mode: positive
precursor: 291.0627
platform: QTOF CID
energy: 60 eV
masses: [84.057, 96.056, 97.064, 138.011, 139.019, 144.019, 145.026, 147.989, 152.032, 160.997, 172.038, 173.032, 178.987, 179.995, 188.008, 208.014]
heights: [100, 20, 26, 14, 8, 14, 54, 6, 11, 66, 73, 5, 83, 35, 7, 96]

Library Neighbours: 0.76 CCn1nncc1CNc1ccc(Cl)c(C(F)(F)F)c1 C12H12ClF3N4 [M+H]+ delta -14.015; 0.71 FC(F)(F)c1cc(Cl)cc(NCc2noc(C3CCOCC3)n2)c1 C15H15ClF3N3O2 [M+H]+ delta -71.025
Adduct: [M+H]+
Neutral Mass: 290.0546
Candidate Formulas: C14H6N6O2 (+0.7 ppm), C14H14N2OS2 (+2.3 ppm), C11H10ClF3N4 (+2.8 ppm), C8H19ClN2O3S2 (+9.9 ppm); 63 CHNOPSFCl formulas within 10 ppm
Formula: C11H10ClF3N4
Precursor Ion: C11H11ClF3N4+
Fragments: 208.014 C8H6ClF3N+; 178.987 C7H3ClF3+; 84.057 C3H6N3+
Smiles: Cn1nncc1CNc1ccc(Cl)c(C(F)(F)F)c1
